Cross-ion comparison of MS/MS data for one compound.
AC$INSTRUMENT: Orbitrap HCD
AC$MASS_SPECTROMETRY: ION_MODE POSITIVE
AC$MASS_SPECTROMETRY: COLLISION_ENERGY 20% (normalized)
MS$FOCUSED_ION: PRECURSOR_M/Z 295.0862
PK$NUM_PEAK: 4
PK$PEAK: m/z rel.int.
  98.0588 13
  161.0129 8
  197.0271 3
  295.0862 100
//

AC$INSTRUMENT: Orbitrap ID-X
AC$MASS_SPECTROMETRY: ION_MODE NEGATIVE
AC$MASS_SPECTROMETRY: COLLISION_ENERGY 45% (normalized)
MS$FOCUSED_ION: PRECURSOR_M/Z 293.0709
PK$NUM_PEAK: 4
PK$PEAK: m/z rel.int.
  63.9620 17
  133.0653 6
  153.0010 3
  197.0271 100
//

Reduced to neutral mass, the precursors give 294.0789 from 295.0862 as [M+H]+; 294.0782 from 293.0709 as [M-H]-.
Formula: C12H14N4O3S
Fragments: from the [M-H]- precursor, 197.0271 C9H9O3S-; 153.0010 C7H5O2S-; 133.0653 C9H9O-; 63.9620 O2S-
Smiles: Cn1nncc1NS(=O)(=O)c1ccc2c(c1)CCCO2
Name: N-(1-methyl-1H-1,2,3-triazol-5-yl)-3,4-dihydro-2H-1-benzopyran-6-sulfonamide
